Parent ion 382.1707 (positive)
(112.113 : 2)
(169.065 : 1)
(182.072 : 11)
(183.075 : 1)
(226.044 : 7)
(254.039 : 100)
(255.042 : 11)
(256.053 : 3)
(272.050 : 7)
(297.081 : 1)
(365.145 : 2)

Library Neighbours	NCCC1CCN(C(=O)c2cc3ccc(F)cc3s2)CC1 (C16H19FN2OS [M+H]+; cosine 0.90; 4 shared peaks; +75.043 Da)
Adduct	[M+H]+
Formula	C20H23N5OS
Fragments	254.039 C13H8N3OS+, 226.044 C12H8N3S+
Smiles	CC(N)C1CCCN(C(=O)c2csc(-c3cnn(-c4ccccc4)c3)n2)C1
Instrument	Bruker timsTOF Pro 2
Collision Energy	40 eV
Ccs	200.5
